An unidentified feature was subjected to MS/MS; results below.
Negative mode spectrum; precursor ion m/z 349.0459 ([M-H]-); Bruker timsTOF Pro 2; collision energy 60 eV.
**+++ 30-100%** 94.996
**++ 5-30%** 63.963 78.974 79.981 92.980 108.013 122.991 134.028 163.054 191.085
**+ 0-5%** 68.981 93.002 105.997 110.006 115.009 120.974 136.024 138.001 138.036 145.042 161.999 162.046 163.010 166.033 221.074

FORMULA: C13H19ClN2O3S2
SMILES: CCS(=O)(=O)NC1CCN(C(=O)Cc2ccc(Cl)s2)CC1
